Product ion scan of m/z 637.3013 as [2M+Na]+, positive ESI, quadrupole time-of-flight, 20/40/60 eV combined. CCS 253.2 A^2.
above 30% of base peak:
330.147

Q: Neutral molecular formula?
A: C12H25N3O4S
